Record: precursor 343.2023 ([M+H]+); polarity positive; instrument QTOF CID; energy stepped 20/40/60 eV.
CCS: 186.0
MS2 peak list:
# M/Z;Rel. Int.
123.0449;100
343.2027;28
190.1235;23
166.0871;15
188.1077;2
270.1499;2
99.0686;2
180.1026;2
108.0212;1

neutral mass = 342.1943
fragments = 190.1235 C12H16NO+, 166.0871 C9H12NO2+, 123.0449 C7H7O2+
formula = C20H26N2O3
rdbe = 9
smiles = CCc1ccc(C(=O)N(C)CC2OCCN(C)C2c2ccccc2)o1
